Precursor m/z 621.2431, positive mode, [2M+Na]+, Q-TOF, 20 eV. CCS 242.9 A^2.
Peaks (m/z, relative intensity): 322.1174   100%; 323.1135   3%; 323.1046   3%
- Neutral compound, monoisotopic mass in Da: 299.1270
- What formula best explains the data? C16H17N3O3
